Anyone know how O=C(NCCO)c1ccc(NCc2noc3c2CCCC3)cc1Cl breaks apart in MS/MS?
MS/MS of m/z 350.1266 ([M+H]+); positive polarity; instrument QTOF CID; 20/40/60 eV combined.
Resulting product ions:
> 30 % | 289.075, 166.006
5–30 % | 139.019, 350.127
≤ 5 % | 138.011, 102.034, 136.077
